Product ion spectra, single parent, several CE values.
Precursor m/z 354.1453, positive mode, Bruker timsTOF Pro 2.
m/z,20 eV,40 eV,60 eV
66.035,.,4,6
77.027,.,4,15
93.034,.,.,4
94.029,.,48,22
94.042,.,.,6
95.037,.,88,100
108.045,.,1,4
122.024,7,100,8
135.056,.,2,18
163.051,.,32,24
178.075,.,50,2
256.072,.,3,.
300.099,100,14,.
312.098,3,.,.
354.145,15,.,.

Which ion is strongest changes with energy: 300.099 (C15H14N3O4+) at the low end, 95.037 (C5H5NO+) at the high end.
adduct: [M+H]+
fragments: 300.099 C15H14N3O4+; 178.075 C9H10N2O2+; 163.051 C8H7N2O2+; 95.037 C5H5NO+; 94.029 C5H4NO+; 77.027 C5H3N+
formula: C19H19N3O4
smiles: COc1ccc(-c2noc(-c3ccnc(OC4CCC4)c3)n2)cc1OC
name: 2-cyclobutoxy-4-[3-(3,4-dimethoxyphenyl)-1,2,4-oxadiazol-5-yl]pyridine
